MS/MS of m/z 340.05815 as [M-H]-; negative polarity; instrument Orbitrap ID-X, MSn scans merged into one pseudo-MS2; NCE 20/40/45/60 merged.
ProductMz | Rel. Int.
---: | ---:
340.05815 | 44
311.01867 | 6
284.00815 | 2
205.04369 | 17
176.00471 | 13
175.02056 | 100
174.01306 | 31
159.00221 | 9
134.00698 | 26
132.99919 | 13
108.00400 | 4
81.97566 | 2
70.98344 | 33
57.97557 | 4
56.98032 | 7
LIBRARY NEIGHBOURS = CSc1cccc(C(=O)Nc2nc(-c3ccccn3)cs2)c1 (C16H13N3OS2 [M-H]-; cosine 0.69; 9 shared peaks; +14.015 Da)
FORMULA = C17H15N3OS2
FRAGMENTS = 205.04369 C10H9N2OS-; 175.02056 C8H5N3S-; 174.01306 C8H4N3S-; 134.00698 C7H4NS-; 132.99919 C7H3NS-
RDBE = 12
SMILES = CCSc1ccc(C(=O)Nc2nc(-c3cccnc3)cs2)cc1
